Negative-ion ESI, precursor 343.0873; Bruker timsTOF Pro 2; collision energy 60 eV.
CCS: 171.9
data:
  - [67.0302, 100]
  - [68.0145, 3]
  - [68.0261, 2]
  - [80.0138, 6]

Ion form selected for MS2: [M-H]-. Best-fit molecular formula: C16H16N4O3S. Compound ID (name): 3-(1H-imidazol-1-yl)-1-[(1,2-oxazol-3-yl)methanesulfonyl]-1,2,3,4-tetrahydroquinoline. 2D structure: O=S(=O)(Cc1ccon1)N1CC(n2ccnc2)Cc2ccccc21.
